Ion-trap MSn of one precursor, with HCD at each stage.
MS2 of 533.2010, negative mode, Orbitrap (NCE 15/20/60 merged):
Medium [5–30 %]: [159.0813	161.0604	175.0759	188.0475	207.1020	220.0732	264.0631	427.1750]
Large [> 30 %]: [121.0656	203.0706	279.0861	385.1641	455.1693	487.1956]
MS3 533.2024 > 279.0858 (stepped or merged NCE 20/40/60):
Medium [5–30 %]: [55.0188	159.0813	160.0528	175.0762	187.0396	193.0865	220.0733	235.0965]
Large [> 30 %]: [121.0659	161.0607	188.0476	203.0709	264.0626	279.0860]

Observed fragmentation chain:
C27H33O11- -(C13H18O5)-> C14H15O6-
- Ion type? [M+HCOO]-
- Top-ranked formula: C26H32O9
- Any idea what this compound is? Terretonin
- Predicted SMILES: O=C1CCC2(C)C(=C(O)C(=O)C3(C)C4C(=O)OC(C)(C(=O)OC)C(=O)C4(C)C(=C)CC23O)C1(C)C
